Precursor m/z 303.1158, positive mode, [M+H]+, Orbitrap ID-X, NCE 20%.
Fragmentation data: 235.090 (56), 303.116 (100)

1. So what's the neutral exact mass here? 302.1089
2. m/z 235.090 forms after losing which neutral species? C4H4O
3. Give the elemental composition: C16H18N2O2S
4. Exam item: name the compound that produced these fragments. N-[4-(4-ethoxyphenyl)-5-methyl-1,3-thiazol-2-yl]cyclopropanecarboxamide
5. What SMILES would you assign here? CCOc1ccc(-c2nc(NC(=O)C3CC3)sc2C)cc1
